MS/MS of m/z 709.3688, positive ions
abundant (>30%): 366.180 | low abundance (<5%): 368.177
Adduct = [2M+Na]+
Neutral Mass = 343.1896
Formula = C19H25N3O3
Fragments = 366.180 C19H25N3NaO3+
Instrument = Bruker timsTOF Pro 2
Collision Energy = 60 eV
Ccs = 273.0
